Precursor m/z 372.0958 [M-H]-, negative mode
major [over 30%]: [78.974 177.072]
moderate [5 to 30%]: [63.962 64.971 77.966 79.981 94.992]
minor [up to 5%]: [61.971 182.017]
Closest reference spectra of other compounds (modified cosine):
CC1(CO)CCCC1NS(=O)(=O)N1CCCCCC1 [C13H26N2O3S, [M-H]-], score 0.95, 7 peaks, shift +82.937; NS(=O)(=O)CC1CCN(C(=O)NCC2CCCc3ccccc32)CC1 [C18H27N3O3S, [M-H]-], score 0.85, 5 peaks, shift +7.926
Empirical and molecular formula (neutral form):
C16H21ClFN3O2S
Elemental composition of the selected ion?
C16H20ClFN3O2S-
Can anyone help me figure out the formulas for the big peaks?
94.992 H3N2O2S-, 79.981 H2NO2S-, 77.966 NO2S-, 64.971 HO2S-, 63.962 O2S-
What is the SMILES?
O=S(=O)(NCCc1c[nH]c2cc(F)c(Cl)cc12)N1CCCCCC1
Known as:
N-[2-(5-chloro-6-fluoro-1H-indol-3-yl)ethyl]azepane-1-sulfonamide
Instrument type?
Bruker timsTOF Pro 2
Collision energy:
60 eV
CCS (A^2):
174.6
